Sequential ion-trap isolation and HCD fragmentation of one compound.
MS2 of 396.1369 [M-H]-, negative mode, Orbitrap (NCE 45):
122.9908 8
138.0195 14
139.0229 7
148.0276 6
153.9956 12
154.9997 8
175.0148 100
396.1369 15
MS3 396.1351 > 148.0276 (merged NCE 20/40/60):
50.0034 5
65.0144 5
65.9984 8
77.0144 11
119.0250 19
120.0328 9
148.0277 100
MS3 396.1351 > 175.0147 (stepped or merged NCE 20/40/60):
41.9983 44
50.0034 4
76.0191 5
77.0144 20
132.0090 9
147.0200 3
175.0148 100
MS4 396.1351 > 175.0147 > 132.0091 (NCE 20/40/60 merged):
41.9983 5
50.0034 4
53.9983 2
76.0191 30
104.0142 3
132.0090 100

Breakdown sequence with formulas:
C21H19FN3O4- -(C14H15FNO2)-> C7H4N2O2-
C21H19FN3O4- -(C13H16FNO)-> C8H3N2O3- -(CHNO)-> C7H2NO2-
FORMULA	C21H20FN3O4
CLASS	Piperidines / Benzylpiperidines
SMILES	C1CC(Cc2ccc(F)cc2)CCN1C(=O)C(=O)Nc1ccc2[nH]c(=O)oc2c1
NAME	Radiprodil
